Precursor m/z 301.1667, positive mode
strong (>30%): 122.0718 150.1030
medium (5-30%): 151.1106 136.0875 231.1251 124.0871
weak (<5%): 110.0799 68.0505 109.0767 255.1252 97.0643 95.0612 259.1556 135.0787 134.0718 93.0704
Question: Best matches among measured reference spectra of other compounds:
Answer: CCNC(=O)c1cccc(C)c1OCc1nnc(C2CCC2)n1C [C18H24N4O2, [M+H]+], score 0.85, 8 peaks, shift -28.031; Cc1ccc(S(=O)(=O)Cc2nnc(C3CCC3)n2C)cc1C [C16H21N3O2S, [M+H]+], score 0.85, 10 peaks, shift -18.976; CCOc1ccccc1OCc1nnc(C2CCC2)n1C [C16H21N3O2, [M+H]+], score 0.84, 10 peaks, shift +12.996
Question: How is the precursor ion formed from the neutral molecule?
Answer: [M+H]+
Question: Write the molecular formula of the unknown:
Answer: C16H20N4O2
Question: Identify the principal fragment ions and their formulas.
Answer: 231.1251 C12H15N4O+, 150.1030 C8H12N3+, 136.0875 C7H10N3+, 124.0871 C6H10N3+, 122.0718 C6H8N3+
Question: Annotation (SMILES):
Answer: n1nc(C2CCC2)n(C)c1COc1ccccc1NC(C)=O
Question: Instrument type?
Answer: Bruker timsTOF Pro 2
Question: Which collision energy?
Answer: 40 eV
Question: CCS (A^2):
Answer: 171.9
